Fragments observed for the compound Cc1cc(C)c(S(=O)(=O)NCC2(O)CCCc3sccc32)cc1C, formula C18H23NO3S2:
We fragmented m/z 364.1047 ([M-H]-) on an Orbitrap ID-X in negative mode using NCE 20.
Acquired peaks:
strong (>30%): 198.0580 364.1023
medium (5-30%): 183.0471
weak (<5%): 346.0918
